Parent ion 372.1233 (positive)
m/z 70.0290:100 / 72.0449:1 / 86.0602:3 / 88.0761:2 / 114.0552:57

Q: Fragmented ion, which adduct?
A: [M+H]+
Q: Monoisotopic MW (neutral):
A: 371.1151
Q: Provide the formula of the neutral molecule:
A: C15H21N3O6S
Q: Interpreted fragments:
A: 114.0552 C5H8NO2+, 70.0290 C3H4NO+
Q: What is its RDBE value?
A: 7
Q: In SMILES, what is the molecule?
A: O=C(Oc1cccc(NS(=O)(=O)N2CCOCC2)c1)N1CCOCC1
Q: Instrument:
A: Bruker timsTOF Pro 2
Q: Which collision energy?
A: 60 eV
Q: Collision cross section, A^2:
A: 178.5
